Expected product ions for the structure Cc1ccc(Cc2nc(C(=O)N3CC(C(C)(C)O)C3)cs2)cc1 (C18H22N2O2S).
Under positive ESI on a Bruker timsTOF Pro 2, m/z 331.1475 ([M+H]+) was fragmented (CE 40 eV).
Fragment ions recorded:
{"ions": [[105.070, 14, "C8H9+"], [148.035, 9], [188.054, 3, "C11H10NS+"], [216.049, 100, "C12H10NOS+"], [234.059, 6]]}
CCS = 184.4
